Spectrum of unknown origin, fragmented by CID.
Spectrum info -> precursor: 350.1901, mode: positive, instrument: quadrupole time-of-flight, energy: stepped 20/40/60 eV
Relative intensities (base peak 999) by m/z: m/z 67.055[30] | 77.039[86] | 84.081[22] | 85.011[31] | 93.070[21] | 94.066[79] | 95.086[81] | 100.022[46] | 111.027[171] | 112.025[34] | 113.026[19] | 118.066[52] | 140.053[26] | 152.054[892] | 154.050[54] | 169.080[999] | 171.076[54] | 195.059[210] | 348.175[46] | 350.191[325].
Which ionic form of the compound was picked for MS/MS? [M+H]+. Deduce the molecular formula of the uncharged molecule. C18H27N3O2S. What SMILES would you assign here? C1CC(c2csc(C)n2)N(C(=O)NC2CCCC23CCOCC3)C1.
